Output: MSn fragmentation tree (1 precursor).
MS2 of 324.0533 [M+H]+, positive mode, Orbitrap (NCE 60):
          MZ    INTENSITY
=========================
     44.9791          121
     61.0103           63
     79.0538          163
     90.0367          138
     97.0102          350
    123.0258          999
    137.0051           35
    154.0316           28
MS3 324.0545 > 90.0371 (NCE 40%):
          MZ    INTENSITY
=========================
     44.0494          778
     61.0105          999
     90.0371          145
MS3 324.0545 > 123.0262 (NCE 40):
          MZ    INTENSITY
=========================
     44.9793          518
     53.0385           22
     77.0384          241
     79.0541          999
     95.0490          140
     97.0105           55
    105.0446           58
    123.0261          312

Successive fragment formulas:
C15H18NOS3+ -(C12H10OS2)-> C3H8NS+
C15H18NOS3+ -(C8H11NOS2)-> C7H7S+
- Formula: C15H17NOS3
- What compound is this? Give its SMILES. O=C(Cc1cccs1)N1CCSC(c2cccs2)CC1
